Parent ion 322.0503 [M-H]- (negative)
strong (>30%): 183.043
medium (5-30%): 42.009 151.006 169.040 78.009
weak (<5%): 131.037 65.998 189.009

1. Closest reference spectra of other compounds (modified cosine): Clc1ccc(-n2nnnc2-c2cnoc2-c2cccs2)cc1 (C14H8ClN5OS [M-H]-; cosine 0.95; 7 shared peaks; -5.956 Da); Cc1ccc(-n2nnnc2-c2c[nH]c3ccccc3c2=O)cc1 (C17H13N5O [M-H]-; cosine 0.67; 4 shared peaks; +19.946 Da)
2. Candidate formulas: C16H10ClN5O (+0.6 ppm), C19H11F2NS (-1.4 ppm), C9H17F3NO4PS (+2.4 ppm), C10H11F2N3O7 (+3.3 ppm); 42 CHNOPSFCl formulas within 5 ppm
3. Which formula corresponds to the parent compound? C16H10ClN5O
4. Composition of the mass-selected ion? C16H9ClN5O-
5. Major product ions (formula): 65.998 C3NO-
6. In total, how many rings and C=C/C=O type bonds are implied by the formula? 14
7. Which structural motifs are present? ketone, nitrile, benzene ring, aryl chloride
8. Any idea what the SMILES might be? N#CC(C(=O)c1ccccc1)c1nnnn1-c1ccc(Cl)cc1
9. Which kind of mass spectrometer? Orbitrap ID-X
10. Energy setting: NCE 60
